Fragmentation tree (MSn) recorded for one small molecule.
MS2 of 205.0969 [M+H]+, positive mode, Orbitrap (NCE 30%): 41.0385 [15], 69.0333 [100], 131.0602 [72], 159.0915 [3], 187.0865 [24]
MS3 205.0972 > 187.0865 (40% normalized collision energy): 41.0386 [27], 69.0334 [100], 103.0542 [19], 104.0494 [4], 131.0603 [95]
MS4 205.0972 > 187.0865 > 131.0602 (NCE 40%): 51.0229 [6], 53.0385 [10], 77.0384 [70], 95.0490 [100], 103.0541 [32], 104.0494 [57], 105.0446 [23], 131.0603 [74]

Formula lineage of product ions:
C11H13N2O2+ -(H2O)-> C11H11N2O+ -(C3H4O)-> C8H7N2+
What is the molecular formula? C11H12N2O2. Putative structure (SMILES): CC(Cn1ncc2ccccc21)C(=O)O.
